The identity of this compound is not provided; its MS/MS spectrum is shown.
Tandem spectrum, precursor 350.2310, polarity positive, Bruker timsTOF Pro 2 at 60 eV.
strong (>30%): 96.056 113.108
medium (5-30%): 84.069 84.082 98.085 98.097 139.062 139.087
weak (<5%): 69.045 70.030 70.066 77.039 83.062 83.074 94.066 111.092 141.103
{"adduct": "[M+H]+", "formula": "C16H27N7O2", "smiles": "CC(C(=O)N1CCCC1)N1CCN(C(=O)NCc2ncn(C)n2)CC1"}
